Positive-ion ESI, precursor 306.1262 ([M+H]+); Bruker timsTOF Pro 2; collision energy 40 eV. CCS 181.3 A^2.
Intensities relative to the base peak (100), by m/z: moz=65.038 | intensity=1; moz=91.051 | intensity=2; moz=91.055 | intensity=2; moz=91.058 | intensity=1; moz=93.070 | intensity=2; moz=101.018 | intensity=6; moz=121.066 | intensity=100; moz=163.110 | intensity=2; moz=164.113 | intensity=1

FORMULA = C15H19N3O2S
SMILES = CCCOc1ccc(CNC(=O)c2snnc2C)c(C)c1
